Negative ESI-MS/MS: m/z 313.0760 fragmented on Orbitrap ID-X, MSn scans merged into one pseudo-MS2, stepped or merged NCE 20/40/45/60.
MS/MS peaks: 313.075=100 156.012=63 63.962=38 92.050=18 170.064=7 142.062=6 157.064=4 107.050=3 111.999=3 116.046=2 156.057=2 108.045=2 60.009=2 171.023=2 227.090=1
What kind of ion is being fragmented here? [M-H]-. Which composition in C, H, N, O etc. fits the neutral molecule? C15H14N4O2S. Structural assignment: Nc1ccc(S(=O)(=O)Nc2ccnn2-c2ccccc2)cc1. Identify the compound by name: sulfaphenazole.
